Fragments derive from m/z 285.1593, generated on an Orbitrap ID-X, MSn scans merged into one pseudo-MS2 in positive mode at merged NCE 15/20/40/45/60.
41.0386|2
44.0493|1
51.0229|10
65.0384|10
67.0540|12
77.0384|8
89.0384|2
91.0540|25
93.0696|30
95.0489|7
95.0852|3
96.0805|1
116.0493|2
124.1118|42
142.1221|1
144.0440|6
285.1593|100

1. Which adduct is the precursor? [M+H]+
2. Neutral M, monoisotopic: 284.1525
3. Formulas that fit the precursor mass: C7H18F2N8O2 (-0.2 ppm), C17H20N2O2 (-1.6 ppm), C8H22FN6O2P (-2.0 ppm); 11 CHNOPSFCl formulas within 5 ppm
4. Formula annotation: C17H20N2O2
5. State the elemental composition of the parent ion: C17H21N2O2+
6. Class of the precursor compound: Indoles and derivatives / Indolecarboxylic acids and derivatives
7. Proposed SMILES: c1(C(=O)OC2CC3CCC(C2)N3C)c[nH]c2ccccc12
8. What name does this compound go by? tropisetron
